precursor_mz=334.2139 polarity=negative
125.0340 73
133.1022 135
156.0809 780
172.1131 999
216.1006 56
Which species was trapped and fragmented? [M-H]-. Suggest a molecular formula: C18H29N3O3. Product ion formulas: 216.1006 C13H14NO2-; 172.1131 C12H14N-; 156.0809 C11H10N-; 133.1022 C10H13-; 125.0340 C5H5N2O2-. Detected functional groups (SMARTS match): amide, alcohol, tertiary amine, benzene ring. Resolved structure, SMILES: CN(C)CC(CO)NC(=O)CNC(=O)c1ccc(C(C)(C)C)cc1. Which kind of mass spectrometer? Bruker timsTOF Pro 2. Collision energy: 60 eV. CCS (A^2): 194.2.
